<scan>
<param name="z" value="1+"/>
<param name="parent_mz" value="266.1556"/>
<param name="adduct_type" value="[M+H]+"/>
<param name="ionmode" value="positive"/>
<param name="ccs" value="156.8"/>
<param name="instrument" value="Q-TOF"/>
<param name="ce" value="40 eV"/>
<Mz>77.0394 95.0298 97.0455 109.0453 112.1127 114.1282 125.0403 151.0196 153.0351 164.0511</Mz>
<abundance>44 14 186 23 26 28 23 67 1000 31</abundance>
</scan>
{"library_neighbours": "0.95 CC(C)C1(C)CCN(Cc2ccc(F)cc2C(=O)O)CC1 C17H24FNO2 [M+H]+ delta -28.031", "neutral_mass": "265.1478", "formula": "C15H20FNO2", "fragments": "164.0511 C9H7FNO+; 153.0351 C8H6FO2+; 151.0196 C8H4FO2+; 97.0455 C6H6F+", "smiles": "CC1CCN(Cc2ccc(F)cc2C(=O)O)C(C)C1"}
